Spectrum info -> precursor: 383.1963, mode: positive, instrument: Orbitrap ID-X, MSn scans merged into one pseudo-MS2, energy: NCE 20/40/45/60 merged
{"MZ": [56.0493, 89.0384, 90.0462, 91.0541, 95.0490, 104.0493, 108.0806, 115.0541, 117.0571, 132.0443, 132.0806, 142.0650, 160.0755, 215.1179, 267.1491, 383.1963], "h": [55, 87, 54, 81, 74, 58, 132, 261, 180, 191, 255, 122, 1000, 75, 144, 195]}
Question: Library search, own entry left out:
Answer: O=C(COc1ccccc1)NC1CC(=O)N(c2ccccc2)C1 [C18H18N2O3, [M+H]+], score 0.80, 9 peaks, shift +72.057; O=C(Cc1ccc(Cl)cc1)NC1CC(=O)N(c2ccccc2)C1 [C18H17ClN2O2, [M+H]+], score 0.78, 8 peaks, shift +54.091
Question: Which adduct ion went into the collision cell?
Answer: [M+H]+
Question: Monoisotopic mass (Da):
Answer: 382.1893
Question: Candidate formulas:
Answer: C22H26N2O4 (-0.6 ppm), C15H28F6N2S (+3.4 ppm), C18H33F2O2PS (-4.4 ppm); 35 CHNOPSFCl formulas within 5 ppm
Question: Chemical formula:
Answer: C22H26N2O4
Question: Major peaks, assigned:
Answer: 160.0755 C10H10NO+; 132.0806 C9H10N+; 115.0541 C9H7+
Question: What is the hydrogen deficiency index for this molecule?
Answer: 11
Question: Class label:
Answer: Organoheterocyclic compounds > Indolizidines
Question: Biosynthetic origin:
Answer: Alkaloids > Tryptophan alkaloids
Question: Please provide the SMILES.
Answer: c1ccc2c(c1)C1(CCN3CC(C=C)C(C(=COC)C(=O)OC)CC31)C(=O)N2
Question: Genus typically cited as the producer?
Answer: Uncaria
